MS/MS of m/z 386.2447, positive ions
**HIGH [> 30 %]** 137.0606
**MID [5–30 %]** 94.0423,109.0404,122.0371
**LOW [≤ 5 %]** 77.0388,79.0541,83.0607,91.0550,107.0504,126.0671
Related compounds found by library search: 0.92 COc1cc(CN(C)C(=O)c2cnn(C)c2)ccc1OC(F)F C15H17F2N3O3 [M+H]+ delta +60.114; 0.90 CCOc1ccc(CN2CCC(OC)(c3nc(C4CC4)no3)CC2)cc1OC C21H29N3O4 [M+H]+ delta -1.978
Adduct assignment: [M+H]+
Predicted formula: C22H31N3O3
Write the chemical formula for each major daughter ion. 137.0606 C8H9O2+; 109.0404 C5H5N2O+
Proposed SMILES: c1nn(C2CCCCC2)c(C)c1C(=O)NCc1ccc(OC(C)C)c(OC)c1
Which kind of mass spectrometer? Bruker timsTOF Pro 2
Energy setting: 60 eV
Collision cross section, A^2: 210.4
